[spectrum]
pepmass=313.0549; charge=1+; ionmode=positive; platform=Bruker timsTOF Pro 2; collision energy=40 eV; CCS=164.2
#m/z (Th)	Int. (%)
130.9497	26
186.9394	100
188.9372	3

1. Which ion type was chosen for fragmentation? [M+H]+
2. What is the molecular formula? C13H17BrN2O2
3. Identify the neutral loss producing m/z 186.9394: C7H14N2
4. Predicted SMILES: Cc1cc(C(=O)N2CC(N)C3(CCC3)C2)oc1Br
